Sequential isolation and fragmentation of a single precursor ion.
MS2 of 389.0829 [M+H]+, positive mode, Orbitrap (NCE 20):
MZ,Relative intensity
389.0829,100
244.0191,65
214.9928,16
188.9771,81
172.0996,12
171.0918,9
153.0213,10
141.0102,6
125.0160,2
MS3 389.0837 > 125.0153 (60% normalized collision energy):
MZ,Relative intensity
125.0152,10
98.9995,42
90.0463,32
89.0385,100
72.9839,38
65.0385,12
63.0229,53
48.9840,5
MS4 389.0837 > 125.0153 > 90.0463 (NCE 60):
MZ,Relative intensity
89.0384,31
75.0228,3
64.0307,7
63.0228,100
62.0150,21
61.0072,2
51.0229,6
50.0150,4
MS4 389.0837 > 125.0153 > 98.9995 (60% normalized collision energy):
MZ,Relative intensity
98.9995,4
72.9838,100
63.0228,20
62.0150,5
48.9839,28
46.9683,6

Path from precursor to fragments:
C18H18ClN4O2S+ -(C11H12N4O2S)-> C7H6Cl+ -(Cl)-> C7H6+
C18H18ClN4O2S+ -(C11H12N4O2S)-> C7H6Cl+ -(C2H2)-> C5H4Cl+
{"formula": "C18H17ClN4O2S", "smiles": "Cc1ccc(Cl)cc1S(=O)(=O)N1CC(n2cc(-c3ccccc3)nn2)C1"}
